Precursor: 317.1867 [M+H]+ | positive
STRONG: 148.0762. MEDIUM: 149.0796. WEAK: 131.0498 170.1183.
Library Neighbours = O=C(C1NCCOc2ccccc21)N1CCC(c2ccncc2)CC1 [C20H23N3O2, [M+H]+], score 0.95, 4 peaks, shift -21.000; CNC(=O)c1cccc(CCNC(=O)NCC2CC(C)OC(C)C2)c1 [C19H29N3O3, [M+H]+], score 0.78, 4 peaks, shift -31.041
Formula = C18H24N2O3
Fragments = 170.1183 C9H16NO2+, 148.0762 C9H10NO+
Name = 5-{8-oxa-2-azaspiro[4.5]decane-2-carbonyl}-2,3,4,5-tetrahydro-1,4-benzoxazepine
Smiles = O=C(C1NCCOc2ccccc21)N1CCC2(CCOCC2)C1
Instrument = Bruker timsTOF Pro 2
Collision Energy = 40 eV
Ccs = 174.0
